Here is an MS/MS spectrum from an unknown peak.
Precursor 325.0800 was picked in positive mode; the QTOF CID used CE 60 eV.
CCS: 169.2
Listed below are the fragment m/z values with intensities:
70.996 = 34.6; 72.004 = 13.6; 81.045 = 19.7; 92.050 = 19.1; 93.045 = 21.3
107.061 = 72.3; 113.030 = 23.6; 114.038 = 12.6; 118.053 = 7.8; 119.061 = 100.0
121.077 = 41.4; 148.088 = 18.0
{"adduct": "[M+H]+", "neutral_mass": "324.0715", "precursor_ion": "C13H17N4O2S2+", "fragments": "148.088 C8H10N3+, 121.077 C7H9N2+, 119.061 C7H7N2+, 113.030 C5H7NS+, 107.061 C6H7N2+, 93.045 C5H5N2+, 92.050 C6H6N+, 81.045 C4H5N2+", "formula": "C13H16N4O2S2", "rdbe": "8", "groups": "sulfonamide; pyrrolidine; thiazole", "name": "2-{1-[(2,4-dimethyl-1,3-thiazol-5-yl)sulfonyl]pyrrolidin-3-yl}pyrazine", "smiles": "Cc1nc(C)c(S(=O)(=O)N2CCC(c3cnccn3)C2)s1"}
